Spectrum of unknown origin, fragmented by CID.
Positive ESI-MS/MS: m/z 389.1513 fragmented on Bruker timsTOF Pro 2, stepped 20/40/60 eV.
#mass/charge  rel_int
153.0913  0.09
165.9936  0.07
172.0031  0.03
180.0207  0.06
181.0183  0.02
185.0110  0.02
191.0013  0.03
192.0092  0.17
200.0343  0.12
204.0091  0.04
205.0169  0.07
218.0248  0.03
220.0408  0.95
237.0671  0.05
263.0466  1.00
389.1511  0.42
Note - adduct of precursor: [M+H]+. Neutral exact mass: 388.1432. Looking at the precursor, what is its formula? C18H24F3N2O2S+. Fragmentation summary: 263.0466 C10H10F3N2OS+; 220.0408 C9H9F3NS+; 200.0343 C9H8F2NS+; 192.0092 C7H5F3NS+; 153.0913 C9H13O2+. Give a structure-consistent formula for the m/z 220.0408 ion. C9H9F3NS+. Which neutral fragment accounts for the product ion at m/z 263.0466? C8H14O. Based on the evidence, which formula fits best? C18H23F3N2O2S. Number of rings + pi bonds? 7. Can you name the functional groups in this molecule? amide; piperidine; thiazole; trifluoromethyl. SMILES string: C=C(C)C1OCCCC1C(=O)N1CCC(c2nc(C(F)(F)F)cs2)CC1.
